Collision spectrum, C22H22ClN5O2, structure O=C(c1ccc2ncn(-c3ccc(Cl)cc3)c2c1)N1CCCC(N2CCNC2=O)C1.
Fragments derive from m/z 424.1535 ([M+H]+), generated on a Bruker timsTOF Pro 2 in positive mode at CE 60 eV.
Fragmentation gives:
strong (>30%): 255.0359 200.0269 192.0688 227.0377
weak (<5%): 191.0607 245.0481 165.0574
CCS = 201.6
